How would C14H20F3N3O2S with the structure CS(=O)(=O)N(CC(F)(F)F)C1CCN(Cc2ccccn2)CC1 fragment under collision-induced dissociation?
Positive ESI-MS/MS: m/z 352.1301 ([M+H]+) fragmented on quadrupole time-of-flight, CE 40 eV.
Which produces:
strong [30-100%] at m/z 93.057; 121.076; 175.124.
medium [5-30%] at m/z 92.049; 181.095; 193.095; 273.088; 352.130.
